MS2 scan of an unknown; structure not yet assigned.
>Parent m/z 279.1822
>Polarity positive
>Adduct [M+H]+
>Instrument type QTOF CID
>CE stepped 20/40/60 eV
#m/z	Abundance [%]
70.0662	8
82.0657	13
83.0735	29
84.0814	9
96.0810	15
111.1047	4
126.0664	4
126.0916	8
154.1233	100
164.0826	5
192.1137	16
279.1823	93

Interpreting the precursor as [M+H]+ gives M = 279.1822 - 1.0073, i.e. 278.1749 Da.
The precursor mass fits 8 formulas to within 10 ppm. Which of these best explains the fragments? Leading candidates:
C14H22N4O2 +2.3 ppm, 100%
C12H27N2O3P -3.6 ppm, 100%
C9H23ClN8 +5.4 ppm, 98%
Rather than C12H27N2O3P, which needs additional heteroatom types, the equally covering C14H22N4O2 is selected (+2.3 ppm, RDBE 6).
Annotated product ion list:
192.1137 C10H14N3O+, loss of C4H9NO
164.0826 C8H10N3O+, loss of C6H13NO
154.1233 C9H16NO+, loss of C5H7N3O
126.0916 C7H12NO+, loss of C7H11N3O
96.0810 C6H10N+, loss of C8H13N3O2
84.0814 C5H10N+, loss of C9H13N3O2; tetrahydropyridinium (piperidine type)
83.0735 C5H9N+, loss of C9H14N3O2
82.0657 C5H8N+, loss of C9H15N3O2
70.0662 C4H8N+, loss of C10H15N3O2
Observed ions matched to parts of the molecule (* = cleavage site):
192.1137 *CCC(CC*)Nc1nccc(OC)n1
154.1233 *C1CCN(C2CCOC2)CC1
84.0814 *C1CCN(*)CC1
83.0735 *C1CCN(*)CC1
Final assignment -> 4-methoxy-N-[1-(oxolan-3-yl)piperidin-4-yl]pyrimidin-2-amine, C14H22N4O2, c1cc(OC)nc(NC2CCN(C3CCOC3)CC2)n1
Isomers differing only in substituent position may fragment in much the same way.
